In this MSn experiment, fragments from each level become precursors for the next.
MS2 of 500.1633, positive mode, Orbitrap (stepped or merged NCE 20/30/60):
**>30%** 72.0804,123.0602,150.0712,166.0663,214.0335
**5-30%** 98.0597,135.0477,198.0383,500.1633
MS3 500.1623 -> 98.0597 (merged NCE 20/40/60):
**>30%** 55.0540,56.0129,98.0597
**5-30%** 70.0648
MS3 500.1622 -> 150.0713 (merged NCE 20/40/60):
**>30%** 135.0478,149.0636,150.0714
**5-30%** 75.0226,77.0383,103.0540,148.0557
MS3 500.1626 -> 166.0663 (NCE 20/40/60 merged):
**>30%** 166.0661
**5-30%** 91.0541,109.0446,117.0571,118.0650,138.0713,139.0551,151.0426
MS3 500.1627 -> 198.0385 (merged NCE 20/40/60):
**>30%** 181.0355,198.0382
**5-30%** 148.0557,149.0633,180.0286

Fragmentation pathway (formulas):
C23H26F4N3O3S+ -(C18H18F4N2O2S)-> C5H8NO+
C23H26F4N3O3S+ -(C14H17F3N2O3S)-> C9H9FN+
C23H26F4N3O3S+ -(C14H17F3N2O2)-> C9H9FNOS+
Question: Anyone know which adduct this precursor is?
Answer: [M+H]+
Question: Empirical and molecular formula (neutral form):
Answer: C23H25F4N3O3S
Question: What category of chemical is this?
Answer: Amino acids, peptides, and analogues
Question: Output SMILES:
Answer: O=C(C(Cc1cccc(C(F)(F)F)c1)NS(=O)(=O)c1cc(F)c2c(c1)CCNC2)N1CCCC1
Question: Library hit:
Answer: PFI-2
